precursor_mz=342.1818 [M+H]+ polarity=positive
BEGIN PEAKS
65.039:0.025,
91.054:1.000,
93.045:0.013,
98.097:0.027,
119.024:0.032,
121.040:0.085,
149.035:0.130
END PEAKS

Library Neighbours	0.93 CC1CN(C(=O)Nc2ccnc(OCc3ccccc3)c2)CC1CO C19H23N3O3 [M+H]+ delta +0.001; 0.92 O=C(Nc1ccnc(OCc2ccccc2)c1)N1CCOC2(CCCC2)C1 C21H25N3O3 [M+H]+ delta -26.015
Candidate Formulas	C19H23N3O3 (+1.7 ppm), C16H30ClF2NS (-3.0 ppm), C9H21F6N7 (-5.1 ppm), C11H28ClN7OS (-5.7 ppm); 40 CHNOPSFCl formulas within 10 ppm
Formula	C19H23N3O3
Fragments	149.035 C7H5N2O2+; 121.040 C6H5N2O+; 119.024 C6H3N2O+; 91.054 C7H7+
Rdbe	10
Groups	alcohol; urea; benzene ring; pyridine; pyrrolidine
Smiles	CC(O)C1CCN(C(=O)Nc2ccnc(OCc3ccccc3)c2)C1
Name	N-[2-(benzyloxy)pyridin-4-yl]-3-(1-hydroxyethyl)pyrrolidine-1-carboxamide
Instrument	Bruker timsTOF Pro 2
Collision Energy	60 eV
Ccs	189.7
